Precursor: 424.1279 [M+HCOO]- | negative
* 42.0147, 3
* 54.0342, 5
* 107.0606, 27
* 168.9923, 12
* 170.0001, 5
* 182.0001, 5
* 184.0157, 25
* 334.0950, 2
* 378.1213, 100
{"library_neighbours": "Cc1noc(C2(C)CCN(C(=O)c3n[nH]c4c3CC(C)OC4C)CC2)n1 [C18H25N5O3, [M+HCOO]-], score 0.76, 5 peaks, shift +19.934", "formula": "C18H22ClN3O4", "neutral_losses": "CH2O2 (formic acid from the adduct) to 378.1213", "smiles": "c1(OC)c(Cl)cc(CNC(=O)c2n[nH]c3c2CC(C)OC3C)cc1OC", "instrument": "Orbitrap ID-X", "collision_energy": "merged NCE 15/20/60"}
